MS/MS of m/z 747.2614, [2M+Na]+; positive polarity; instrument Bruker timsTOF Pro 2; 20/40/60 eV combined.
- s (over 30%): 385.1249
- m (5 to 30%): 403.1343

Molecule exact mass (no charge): 362.1354
From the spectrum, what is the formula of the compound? C18H17F3N4O
